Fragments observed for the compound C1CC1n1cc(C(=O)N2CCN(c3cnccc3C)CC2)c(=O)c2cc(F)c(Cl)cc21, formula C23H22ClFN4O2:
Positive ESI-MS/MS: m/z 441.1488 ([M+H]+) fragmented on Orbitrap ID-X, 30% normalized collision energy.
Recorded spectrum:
ABUNDANT (> 30 %): m/z 282.033
LESS ABUNDANT (5–30 %): m/z 264.022 [C13H8ClFNO2+] / 307.064 [C15H13ClFN2O2+]
LOW ABUNDANCE (≤ 5 %): m/z 441.149 [C23H23ClFN4O2+]
